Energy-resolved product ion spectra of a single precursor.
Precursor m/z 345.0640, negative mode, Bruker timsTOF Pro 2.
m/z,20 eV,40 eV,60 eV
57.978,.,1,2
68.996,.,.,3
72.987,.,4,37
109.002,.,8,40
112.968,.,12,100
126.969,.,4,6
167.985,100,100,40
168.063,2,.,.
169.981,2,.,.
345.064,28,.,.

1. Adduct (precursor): [M-H]-
2. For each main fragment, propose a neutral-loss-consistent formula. 167.985 C3HF3N3S-
3. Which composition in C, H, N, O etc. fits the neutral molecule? C13H13F3N4O2S
4. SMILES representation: O=C(Nc1nnc(C(F)(F)F)s1)NC(CO)Cc1ccccc1
